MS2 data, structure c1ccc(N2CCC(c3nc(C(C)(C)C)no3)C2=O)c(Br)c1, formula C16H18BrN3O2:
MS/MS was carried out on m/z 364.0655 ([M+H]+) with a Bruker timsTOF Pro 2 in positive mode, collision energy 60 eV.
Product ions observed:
mz,intensity
69.034,7
130.066,100
154.949,16
158.061,4
159.068,10
181.960,19
